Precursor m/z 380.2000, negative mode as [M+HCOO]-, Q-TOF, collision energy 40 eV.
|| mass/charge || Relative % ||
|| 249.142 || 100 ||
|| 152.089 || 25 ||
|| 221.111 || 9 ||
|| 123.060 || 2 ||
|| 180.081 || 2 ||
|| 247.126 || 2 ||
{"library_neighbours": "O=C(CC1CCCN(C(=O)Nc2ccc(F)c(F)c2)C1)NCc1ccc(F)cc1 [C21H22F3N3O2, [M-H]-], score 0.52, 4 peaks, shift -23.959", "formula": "C18H26FN3O2", "precursor_ion": "C19H27FN3O4-", "fragments": "249.142 C14H18FN2O-, 221.111 C12H14FN2O-, 152.089 C9H11FN-", "smiles": "CC(C)NC(=O)N1CCCC1C(=O)NCCCc1cccc(F)c1", "name": "(2S)-N2-[3-(3-fluorophenyl)propyl]-N1-(propan-2-yl)pyrrolidine-1,2-dicarboxamide"}
